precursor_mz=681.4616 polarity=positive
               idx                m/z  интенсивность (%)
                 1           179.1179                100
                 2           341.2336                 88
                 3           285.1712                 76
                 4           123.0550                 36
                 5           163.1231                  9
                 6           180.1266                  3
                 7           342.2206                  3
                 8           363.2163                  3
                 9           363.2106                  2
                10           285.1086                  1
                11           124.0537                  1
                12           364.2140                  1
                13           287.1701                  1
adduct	[2M+H]+
formula	C20H28N4O
fragments	341.2336 C20H29N4O+; 285.1712 C16H21N4O+; 179.1179 C10H15N2O+
smiles	c1cccc(NC2CCN(C(=O)c3cnn(C(C)(C)C)c3CC)C2)c1
instrument	Bruker timsTOF Pro 2
collision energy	40 eV
ccs	263.9
